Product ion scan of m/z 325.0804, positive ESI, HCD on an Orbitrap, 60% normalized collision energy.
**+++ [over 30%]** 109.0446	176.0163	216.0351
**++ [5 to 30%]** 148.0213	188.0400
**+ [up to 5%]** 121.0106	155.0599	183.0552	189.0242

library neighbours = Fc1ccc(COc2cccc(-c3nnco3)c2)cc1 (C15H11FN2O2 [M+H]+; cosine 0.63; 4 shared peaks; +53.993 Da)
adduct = [M+H]+
formula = C18H13FN2OS
fragments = 216.0351 C11H8N2OS+; 176.0163 C9H6NOS+; 109.0446 C7H6F+
groups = nitrile; thioether; benzene ring; pyridine; aryl fluoride
smiles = N#CCSc1nccc2c(OCc3ccc(F)cc3)cccc12
